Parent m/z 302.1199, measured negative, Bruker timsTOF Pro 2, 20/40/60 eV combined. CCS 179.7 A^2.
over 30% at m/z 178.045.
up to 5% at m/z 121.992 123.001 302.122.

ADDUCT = [M-H]-
NEUTRAL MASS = 303.1266
PRECURSOR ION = C13H16N7S-
FRAGMENTS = 178.045 C8H8N3S-
FORMULA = C13H17N7S
RDBE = 9
GROUPS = thiophene; pyrimidine
SMILES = C(Nc1nc(CC)nc2sccc12)c1nnc(N(C)C)[nH]1
NAME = 5-[({2-ethylthieno[2,3-d]pyrimidin-4-yl}amino)methyl]-N,N-dimethyl-4H-1,2,4-triazol-3-amine
